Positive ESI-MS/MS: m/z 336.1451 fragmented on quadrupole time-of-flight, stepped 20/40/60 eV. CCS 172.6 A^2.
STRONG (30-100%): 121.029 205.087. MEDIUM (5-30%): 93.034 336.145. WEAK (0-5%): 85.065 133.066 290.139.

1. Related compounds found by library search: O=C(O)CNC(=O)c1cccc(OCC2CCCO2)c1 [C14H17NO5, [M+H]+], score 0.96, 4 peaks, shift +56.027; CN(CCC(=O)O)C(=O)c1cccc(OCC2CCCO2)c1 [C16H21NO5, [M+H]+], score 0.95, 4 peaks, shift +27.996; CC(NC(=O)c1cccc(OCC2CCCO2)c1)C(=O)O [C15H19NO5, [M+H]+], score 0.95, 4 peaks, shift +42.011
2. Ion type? [M+H]+
3. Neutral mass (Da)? 335.1369
4. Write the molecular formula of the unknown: C17H21NO6
5. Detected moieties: carboxylic acid; amide; benzene ring; morpholine
6. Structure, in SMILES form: O=C(O)C1CN(C(=O)c2cccc(OCC3CCCO3)c2)CCO1
